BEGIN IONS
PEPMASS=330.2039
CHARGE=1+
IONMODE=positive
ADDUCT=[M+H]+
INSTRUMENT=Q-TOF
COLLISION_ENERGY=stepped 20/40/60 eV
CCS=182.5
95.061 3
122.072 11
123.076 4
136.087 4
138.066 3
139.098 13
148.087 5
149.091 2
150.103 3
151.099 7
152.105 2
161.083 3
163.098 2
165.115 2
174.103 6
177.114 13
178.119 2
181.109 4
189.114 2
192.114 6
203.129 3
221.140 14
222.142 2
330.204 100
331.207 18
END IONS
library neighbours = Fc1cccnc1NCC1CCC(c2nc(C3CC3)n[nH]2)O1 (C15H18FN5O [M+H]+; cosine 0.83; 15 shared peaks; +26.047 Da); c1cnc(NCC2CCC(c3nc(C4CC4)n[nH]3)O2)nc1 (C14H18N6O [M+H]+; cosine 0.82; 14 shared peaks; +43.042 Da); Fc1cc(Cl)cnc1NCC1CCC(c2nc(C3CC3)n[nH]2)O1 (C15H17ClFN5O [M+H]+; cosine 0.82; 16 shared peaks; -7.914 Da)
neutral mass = 329.1964
formula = C16H23N7O
fragments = 221.140 C11H17N4O+; 177.114 C9H13N4+; 139.098 C6H11N4+
smiles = C1CC(CNc2ccnc(N(C)C)n2)OC1c1nc(C2CC2)n[nH]1
